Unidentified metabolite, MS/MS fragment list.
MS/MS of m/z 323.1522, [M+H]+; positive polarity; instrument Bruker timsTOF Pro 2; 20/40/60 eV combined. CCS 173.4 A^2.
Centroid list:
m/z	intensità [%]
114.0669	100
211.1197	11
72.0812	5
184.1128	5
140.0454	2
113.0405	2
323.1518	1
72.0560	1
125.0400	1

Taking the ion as [M+H]+, the neutral mass is 323.1522 - 1.0073 = 322.1449 Da.
Of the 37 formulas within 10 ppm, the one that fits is C15H19FN4O3 (+2.5 ppm, RDBE 8).
Consistent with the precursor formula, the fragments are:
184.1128 C10H15FNO+, loss of C5H5N3O2
114.0669 C4H8N3O+, loss of C11H12FNO2
72.0812 C4H10N+, loss of C11H10FN3O3
Fragment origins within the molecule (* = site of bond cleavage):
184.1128 *NCC(CC)Oc1cccc(F)c1
114.0669 *NCc1noc(C)n1
72.0812 *NCC(*)CC
So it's CCC(CNC(=O)NCc1noc(C)n1)Oc1cccc(F)c1, which fits C15H19FN4O3.
